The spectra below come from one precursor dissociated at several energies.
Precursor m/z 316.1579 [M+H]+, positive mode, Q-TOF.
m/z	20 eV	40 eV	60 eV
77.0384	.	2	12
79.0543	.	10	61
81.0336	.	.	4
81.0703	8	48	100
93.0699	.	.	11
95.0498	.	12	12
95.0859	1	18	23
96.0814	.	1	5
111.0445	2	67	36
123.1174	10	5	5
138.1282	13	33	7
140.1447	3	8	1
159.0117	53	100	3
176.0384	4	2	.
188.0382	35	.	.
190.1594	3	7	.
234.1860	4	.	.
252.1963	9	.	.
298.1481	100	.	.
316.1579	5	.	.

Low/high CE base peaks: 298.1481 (C15H24NO3S+) / 81.0703 (C6H9+).
List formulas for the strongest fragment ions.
298.1481 C15H24NO3S+, 188.0382 C7H10NO3S+, 159.0117 C6H7O3S+, 138.1282 C9H16N+, 95.0859 C7H11+, 95.0498 C6H7O+, 93.0699 C7H9+, 81.0703 C6H9+
Chemical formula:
C15H25NO4S
SMILES:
Cc1cc(S(=O)(=O)NCC2(CCO)CCCCC2)c(C)o1
